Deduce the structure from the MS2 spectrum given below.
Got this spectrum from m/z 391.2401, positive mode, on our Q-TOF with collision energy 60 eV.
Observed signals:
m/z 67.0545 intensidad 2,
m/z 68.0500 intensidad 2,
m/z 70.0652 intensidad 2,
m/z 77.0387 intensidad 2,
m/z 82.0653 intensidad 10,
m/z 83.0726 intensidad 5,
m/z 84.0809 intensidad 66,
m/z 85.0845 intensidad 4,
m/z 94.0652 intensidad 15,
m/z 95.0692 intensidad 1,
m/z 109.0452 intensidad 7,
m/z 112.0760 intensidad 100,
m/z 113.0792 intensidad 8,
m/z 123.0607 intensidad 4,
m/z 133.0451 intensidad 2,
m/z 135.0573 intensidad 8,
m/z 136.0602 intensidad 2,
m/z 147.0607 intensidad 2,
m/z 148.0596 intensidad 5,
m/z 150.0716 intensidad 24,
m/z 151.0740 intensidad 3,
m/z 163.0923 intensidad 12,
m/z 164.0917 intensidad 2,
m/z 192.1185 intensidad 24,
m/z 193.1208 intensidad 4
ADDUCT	[M+H]+
FORMULA	C22H31FN2O3
SMILES	CC(C)C(=O)N1CCC(C(=O)N2CCC(O)(Cc3cccc(F)c3)CC2)CC1
